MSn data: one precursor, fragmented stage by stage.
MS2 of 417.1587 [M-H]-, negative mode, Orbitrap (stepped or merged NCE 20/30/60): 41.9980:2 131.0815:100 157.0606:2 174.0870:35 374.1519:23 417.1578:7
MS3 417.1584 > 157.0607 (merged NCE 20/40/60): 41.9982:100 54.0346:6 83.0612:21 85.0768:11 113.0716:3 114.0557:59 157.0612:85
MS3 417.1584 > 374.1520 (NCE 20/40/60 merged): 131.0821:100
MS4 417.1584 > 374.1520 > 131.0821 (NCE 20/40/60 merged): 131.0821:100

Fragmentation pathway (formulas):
C20H25N4O4S- -(C14H16N2OS)-> C6H9N2O3-
C20H25N4O4S- -(CHNO)-> C19H24N3O3S- -(C14H13NOS)-> C5H11N2O2-
- Give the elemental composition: C20H26N4O4S
- Name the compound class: Amino acids, peptides, and analogues
- Identify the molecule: (2R)-5-(carbamoylamino)-2-(2-{2-[4-(propan-2-yl)phenyl]-1,3-thiazol-4-yl}acetamido)pentanoic acid
- Resolved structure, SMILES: CC(C)c1ccc(-c2nc(CC(=O)NC(CCCNC(N)=O)C(=O)O)cs2)cc1
